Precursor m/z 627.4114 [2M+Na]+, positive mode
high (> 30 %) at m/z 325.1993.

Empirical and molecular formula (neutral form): C17H26N4O
Which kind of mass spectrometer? Bruker timsTOF Pro 2
CE: 40 eV
Collision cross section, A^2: 251.4
